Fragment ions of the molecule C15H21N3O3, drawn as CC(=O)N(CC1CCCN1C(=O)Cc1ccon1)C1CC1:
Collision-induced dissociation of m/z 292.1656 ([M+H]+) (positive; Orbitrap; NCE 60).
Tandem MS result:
m/e, Int., ion
84.080, 100, C5H10N+
126.091, 67, C7H12NO+
165.138, 34, C10H17N2+
96.080, 23, C6H10N+
67.054, 16, C5H7+
110.023, 12, C5H4NO2+
100.039, 11, 
70.065, 7, C4H8N+
98.096, 6, C6H12N+
193.097, 5, C10H13N2O2+
82.065, 5, C5H8N+
56.049, 5, C3H6N+
58.065, 4, C3H8N+
123.091, 4, C7H11N2+
125.107, 4, C7H13N2+
43.018, 3, C2H3O+
